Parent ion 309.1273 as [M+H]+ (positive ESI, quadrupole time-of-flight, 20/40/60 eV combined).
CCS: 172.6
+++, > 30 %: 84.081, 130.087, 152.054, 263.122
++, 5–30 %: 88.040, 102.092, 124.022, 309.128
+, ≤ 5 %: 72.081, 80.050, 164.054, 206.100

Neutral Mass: 308.1195
Candidate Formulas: C8H20N8OS2 (-0.4 ppm), C9H19F3N2O6 (+1.6 ppm), C15H20N2O3S (+1.8 ppm), C10H20F4N2O2S (+6.0 ppm), C8H17FN8O2S (+6.8 ppm); 42 CHNOPSFCl formulas within 10 ppm
Formula: C15H20N2O3S
Fragments: 263.122 C14H19N2OS+; 152.054 C8H10NS+; 130.087 C6H12NO2+; 102.092 C5H12NO+; 84.081 C5H10N+
Neutral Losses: CH2O2 (formic acid (or H2O + CO)) to 263.122
Smiles: CCCC(NCC(=O)N1CCSc2ccccc21)C(=O)O
